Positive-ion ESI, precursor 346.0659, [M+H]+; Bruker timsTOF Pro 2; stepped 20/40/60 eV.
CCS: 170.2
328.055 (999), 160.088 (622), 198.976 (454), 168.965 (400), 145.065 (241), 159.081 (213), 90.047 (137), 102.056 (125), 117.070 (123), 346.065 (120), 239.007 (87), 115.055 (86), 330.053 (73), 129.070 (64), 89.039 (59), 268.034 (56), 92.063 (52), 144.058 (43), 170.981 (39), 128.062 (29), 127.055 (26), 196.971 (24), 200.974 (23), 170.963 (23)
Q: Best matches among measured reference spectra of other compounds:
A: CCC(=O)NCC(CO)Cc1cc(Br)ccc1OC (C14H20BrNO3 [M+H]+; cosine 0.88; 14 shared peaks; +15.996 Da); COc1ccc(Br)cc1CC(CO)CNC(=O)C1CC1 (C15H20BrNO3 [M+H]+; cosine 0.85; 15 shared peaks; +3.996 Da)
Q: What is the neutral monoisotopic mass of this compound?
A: 345.0576
Q: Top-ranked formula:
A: C14H20BrNO4
Q: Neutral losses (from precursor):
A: H2O (water) to 328.055
Q: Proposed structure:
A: COCC(=O)NCC(CO)Cc1cc(Br)ccc1OC
Q: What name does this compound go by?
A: N-{2-[(5-bromo-2-methoxyphenyl)methyl]-3-hydroxypropyl}-2-methoxyacetamide
